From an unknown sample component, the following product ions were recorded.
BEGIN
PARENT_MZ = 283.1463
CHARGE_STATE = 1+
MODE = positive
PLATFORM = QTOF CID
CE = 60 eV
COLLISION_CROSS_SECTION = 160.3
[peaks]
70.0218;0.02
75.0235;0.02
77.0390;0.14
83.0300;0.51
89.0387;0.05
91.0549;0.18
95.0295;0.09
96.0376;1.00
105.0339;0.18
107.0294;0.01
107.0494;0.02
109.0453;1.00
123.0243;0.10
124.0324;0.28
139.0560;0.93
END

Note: [M+H]+ assumed; M = 283.1463 - 1.0073 = 282.1390 Da.
Entry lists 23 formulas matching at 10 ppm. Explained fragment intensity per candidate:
C7H19FN8OS +1.3 ppm, 65%
C14H19FN2O3 +3.7 ppm, 100%
C12H16F2N6 -5.1 ppm, 77%
C7H16F2N8O2 +9.2 ppm, 65%
Top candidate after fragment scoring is C14H19FN2O3 at +3.7 ppm with RDBE 6.
Proposed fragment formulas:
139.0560 C8H8FO+, loss of C6H12N2O2
124.0324 C7H5FO+, loss of C7H15N2O2
109.0453 C7H6F+, loss of C7H14N2O3; fluorobenzyl
96.0376 C6H5F+, loss of C8H15N2O3
83.0300 C5H4F+, loss of C9H16N2O3
Possible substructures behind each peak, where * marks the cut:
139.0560 *Cc1cccc(OC)c1F
124.0324 *c1cccc(OC)c1F
109.0453 *Cc1cccc(*)c1F
96.0376 *c1cccc(*)c1F
The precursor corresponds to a C14H19FN2O3 species with structure C1CN(Cc2cccc(OC)c2F)C(C(N)=O)C(C)O1.
